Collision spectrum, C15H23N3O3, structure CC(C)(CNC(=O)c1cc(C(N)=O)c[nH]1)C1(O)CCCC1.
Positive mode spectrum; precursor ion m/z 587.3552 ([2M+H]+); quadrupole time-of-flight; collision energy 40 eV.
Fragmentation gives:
tall (>30%):
276.1704 [C15H22N3O2+]	166.0612 [C7H8N3O2+]	137.0351 [C6H5N2O2+]
short (<5%):
167.0589	123.0565 [C6H7N2O+]
